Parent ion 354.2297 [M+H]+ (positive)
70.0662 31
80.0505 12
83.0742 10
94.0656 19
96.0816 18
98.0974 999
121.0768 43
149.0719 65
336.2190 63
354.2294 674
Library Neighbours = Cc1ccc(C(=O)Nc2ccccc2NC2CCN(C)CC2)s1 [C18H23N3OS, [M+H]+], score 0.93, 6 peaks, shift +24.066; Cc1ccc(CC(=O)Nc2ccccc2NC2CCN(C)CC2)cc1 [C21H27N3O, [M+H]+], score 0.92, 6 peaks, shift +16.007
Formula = C20H27N5O
Precursor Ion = C20H28N5O+
Fragments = 336.2190 C20H26N5+, 149.0719 C8H9N2O+, 98.0974 C6H12N+
Rdbe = 10
Smiles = C1(Nc2ccccc2NC(=O)C2CC2c2cnn(C)c2)CCN(C)CC1
Name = (1R,2R)-2-(1-methyl-1H-pyrazol-4-yl)-N-{2-[(1-methylpiperidin-4-yl)amino]phenyl}cyclopropane-1-carboxamide
Instrument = Bruker timsTOF Pro 2
Collision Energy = 20/40/60 eV combined
Ccs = 190.9
